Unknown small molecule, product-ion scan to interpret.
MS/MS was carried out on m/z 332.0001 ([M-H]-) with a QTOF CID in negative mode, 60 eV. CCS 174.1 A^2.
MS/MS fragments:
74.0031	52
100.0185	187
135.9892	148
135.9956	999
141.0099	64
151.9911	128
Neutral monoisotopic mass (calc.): 333.0072. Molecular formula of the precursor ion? C15H8Cl2N3O2-. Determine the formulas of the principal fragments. 151.9911 C7H3ClNO-, 141.0099 C8HN2O-, 135.9956 C7H3ClN-, 100.0185 C7H2N-. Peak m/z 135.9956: C7H3ClN-. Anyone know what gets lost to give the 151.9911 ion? C8H5ClN2O. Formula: C15H9Cl2N3O2. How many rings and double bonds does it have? 12. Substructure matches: amide, nitrile, benzene ring, aryl chloride. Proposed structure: c1(NC(=O)c2ccc(Cl)c(C#N)c2)ccc(C(N)=O)c(Cl)c1. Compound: 2-chloro-4-(4-chloro-3-cyanobenzamido)benzamide.
